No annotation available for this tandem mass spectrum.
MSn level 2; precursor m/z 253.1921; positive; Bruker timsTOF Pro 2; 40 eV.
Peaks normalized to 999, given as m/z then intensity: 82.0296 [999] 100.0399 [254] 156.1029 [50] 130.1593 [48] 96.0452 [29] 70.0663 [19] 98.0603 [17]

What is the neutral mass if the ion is [M+H]+? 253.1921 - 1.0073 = 252.1848 Da.
The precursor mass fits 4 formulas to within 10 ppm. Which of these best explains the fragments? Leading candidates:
C11H25FN2O3 -0.4 ppm, 3%
C7H24N8S +1.4 ppm, 5%
C14H24N2O2 +4.1 ppm, 100%
C9H25ClN6 +7.5 ppm, 3%
Alternative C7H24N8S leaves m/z 82.0296 unexplained; C14H24N2O2 annotates it as C4H4NO+.
Highest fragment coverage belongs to C14H24N2O2, which deviates by +4.1 ppm and has RDBE 4.
Formulas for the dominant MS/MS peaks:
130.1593 C8H20N+, loss of C6H5NO2
82.0296 C4H4NO+, loss of C10H21NO
Record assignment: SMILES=CCCCN(CCCC)C(=O)Cc1cc(C)no1; formula=C14H24N2O2
